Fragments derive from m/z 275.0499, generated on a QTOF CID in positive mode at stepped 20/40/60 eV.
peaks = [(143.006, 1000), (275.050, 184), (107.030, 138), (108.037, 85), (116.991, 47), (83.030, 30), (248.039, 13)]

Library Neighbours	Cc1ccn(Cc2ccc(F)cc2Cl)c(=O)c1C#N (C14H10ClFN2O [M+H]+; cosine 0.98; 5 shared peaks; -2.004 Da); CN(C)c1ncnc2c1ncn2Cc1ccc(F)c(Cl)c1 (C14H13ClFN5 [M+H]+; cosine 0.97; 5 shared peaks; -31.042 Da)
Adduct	[M+H]+
Neutral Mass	274.0422
Formula	C13H8ClFN4
Groups	nitrile, benzene ring, imidazole, pyrazole, aryl fluoride, aryl chloride
Smiles	N#Cc1cnn2ccn(Cc3cc(F)ccc3Cl)c12
